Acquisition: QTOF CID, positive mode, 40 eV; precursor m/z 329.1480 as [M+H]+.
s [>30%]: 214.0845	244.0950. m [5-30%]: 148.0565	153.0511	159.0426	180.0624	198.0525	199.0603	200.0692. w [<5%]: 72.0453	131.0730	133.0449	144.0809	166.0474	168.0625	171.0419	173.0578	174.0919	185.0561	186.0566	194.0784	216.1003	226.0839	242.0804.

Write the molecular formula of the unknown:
C16H19F3N2O2
What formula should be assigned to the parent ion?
C16H20F3N2O2+
Structure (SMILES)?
O=C(CN1CCOC(c2ccccc2C(F)(F)F)C1)NC1CC1
